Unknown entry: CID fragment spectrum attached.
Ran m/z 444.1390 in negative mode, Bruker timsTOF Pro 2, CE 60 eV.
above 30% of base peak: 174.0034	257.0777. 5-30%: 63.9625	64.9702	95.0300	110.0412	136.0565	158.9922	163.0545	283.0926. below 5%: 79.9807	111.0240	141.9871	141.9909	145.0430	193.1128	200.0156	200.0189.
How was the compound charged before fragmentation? [M-H]-. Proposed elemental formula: C22H24FN3O4S. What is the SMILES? O=S(=O)(NC1CCN(C2CC(=O)N(Cc3ccccc3)C2=O)CC1)c1ccc(F)cc1. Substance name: N-[1-(1-benzyl-2,5-dioxopyrrolidin-3-yl)piperidin-4-yl]-4-fluorobenzene-1-sulfonamide.
